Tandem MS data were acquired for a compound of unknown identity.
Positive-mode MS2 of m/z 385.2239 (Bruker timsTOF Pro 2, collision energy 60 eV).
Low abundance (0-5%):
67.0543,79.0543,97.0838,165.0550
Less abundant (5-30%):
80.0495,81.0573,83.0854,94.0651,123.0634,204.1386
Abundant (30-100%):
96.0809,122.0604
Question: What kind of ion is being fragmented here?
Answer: [M+H]+
Question: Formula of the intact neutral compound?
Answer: C21H28N4O3
Question: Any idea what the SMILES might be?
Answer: c1(C)cc(C(=O)Nc2ccc(OC)c(NC(N)=O)c2)c(C)n1C1CCCCC1
